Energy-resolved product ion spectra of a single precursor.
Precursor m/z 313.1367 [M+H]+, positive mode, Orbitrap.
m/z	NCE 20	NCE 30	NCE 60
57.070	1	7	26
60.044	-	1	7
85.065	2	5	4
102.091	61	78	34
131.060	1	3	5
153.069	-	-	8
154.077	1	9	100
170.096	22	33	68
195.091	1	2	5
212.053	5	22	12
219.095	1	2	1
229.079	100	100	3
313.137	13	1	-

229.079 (C13H13N2S+) is most intense at low collision energy but is overtaken by 154.077 (C12H10+) at high collision energy.
{"formula": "C18H20N2OS", "smiles": "CC(C)CC(=O)NC(=S)Nc1ccc2c3c(cccc13)CC2"}
